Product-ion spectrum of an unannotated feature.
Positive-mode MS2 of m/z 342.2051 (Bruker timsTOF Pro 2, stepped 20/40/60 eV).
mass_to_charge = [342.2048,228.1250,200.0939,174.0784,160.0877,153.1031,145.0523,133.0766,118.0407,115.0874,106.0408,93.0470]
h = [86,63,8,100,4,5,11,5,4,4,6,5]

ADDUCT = [M+H]+
FORMULA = C17H23N7O
RDBE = 10
GROUPS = aniline nitrogen; urea; piperidine; pyrazole
SMILES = c1(-n2cccn2)cncc(N2CCC(N3CCN(CC)C3=O)CC2)n1
